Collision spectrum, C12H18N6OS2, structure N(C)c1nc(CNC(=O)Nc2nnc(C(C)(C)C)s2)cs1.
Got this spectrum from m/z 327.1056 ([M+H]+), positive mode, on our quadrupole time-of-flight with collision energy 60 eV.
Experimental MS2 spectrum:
strong (>30%): 83.0606 127.0332 [C5H7N2S+] 127.9923 [C3H2N3OS+]
medium (5-30%): 69.0087 [C2HN2O+] 70.9951 86.0060 [C3H4NS+] 100.0222 [C4H6NS+] 184.0546 [C7H10N3OS+]
